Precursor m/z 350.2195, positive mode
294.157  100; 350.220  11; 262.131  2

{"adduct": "[M+H]+", "formula": "C17H27N5O3", "fragments": "294.157 C13H20N5O3+", "groups": "methoxy; morpholine; pyrazole; pyrimidine", "smiles": "COCC1CN(c2nc3c(cnn3C(C)(C)C)c(=O)[nH]2)CC(C)(C)O1", "instrument": "Bruker timsTOF Pro 2", "collision_energy": "20 eV", "ccs": "187.2"}
